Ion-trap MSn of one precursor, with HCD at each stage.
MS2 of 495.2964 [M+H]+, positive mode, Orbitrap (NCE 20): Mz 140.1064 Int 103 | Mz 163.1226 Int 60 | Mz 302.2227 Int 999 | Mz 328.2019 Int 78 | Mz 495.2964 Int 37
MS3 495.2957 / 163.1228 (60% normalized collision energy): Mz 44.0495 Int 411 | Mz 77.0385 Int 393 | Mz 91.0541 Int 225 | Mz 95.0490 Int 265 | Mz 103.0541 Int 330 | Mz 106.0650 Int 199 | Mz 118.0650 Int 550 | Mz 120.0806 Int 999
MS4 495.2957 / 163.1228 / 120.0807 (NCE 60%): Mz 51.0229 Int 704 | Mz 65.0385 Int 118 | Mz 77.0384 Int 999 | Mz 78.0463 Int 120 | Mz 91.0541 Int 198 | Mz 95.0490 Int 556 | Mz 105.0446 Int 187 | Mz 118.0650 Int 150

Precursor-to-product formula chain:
C28H39N4O4+, minus C18H24N2O4 gives C10H15N2+, minus C2H5N gives C8H10N+
So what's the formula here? C28H38N4O4
Suggested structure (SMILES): CCOC(=O)c1c(C)[nH]c(C(=O)N2CCC(C(C)C(=O)N3CCN(c4ccccc4)CC3)CC2)c1C
